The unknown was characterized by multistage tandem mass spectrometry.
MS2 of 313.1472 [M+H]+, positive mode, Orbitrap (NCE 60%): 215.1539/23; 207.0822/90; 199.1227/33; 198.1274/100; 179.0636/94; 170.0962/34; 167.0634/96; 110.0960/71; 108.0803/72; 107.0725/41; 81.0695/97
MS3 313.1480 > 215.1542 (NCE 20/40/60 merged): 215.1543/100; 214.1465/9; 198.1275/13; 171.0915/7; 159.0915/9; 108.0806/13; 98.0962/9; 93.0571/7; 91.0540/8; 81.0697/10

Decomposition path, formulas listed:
C17H21N4S+ -(C3H2N2S)-> C14H19N2+
1. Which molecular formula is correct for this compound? C17H20N4S
2. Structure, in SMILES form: Cc1cccc(NC2=NC(=S)N(CC#N)C23CCCCC3)c1
3. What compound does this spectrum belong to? {4-[(3-methylphenyl)imino]-2-thioxo-1,3-diazaspiro[4.5]dec-1-yl}acetonitrile
